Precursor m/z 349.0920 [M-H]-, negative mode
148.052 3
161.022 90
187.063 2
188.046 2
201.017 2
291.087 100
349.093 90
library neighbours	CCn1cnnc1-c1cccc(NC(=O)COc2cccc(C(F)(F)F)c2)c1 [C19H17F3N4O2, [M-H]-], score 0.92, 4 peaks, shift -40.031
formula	C16H13F3N4O2
precursor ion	C16H12F3N4O2-
fragments	291.087 C14H10F3N4-, 161.022 C7H4F3O-
smiles	Cc1n[nH]c2ncc(NC(=O)COc3ccc(C(F)(F)F)cc3)cc12
instrument	Bruker timsTOF Pro 2
collision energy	20 eV
ccs	181.8
